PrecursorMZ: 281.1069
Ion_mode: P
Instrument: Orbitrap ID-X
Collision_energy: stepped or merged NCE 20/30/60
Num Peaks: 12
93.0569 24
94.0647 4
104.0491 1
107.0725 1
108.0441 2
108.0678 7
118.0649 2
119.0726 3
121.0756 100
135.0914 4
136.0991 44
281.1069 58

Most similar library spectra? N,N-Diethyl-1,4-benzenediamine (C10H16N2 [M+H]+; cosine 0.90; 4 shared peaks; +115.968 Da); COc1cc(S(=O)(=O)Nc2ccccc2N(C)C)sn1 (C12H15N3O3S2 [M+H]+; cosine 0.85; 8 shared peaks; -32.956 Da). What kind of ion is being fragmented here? [M+H]+. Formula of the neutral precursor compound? C12H16N4O2S. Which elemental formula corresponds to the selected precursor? C12H17N4O2S+. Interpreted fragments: 136.0991 C8H12N2+, 121.0756 C7H9N2+, 93.0569 C6H7N+. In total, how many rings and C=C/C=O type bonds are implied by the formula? 7. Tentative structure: n1cccc(N(CC)S(=O)(=O)c2ccnn2C)c1C.
